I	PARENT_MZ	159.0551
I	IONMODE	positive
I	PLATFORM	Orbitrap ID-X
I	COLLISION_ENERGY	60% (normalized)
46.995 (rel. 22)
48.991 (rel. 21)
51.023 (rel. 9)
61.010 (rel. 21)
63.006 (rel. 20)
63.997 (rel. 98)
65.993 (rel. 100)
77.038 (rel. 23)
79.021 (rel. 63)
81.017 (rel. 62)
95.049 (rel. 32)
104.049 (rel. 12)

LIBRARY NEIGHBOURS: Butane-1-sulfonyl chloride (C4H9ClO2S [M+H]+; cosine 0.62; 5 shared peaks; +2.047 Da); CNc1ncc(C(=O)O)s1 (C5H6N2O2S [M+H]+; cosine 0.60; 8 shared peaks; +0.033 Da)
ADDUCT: [M+H-H2O]+
FORMULA: C9H8N2O2
SMILES: c1nc(C(=O)O)c2cc(C)ccn12
